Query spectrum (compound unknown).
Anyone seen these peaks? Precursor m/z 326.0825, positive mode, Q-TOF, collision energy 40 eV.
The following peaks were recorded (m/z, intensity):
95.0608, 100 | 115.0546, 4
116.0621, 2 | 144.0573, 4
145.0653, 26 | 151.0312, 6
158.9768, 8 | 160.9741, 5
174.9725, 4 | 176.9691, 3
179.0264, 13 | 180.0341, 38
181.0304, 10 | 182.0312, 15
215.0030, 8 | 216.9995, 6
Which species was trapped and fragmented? [M+H]+. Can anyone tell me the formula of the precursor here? C15H18Cl2N3O+. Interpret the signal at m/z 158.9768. C7H5Cl2+. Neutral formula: C15H17Cl2N3O. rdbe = 8. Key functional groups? secondary amine; benzene ring; imidazole; aryl chloride. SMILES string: Cn1cnc(CNC2CCCOc3c2ccc(Cl)c3Cl)c1. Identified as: 8,9-dichloro-N-[(1-methyl-1H-imidazol-4-yl)methyl]-2,3,4,5-tetrahydro-1-benzoxepin-5-amine.
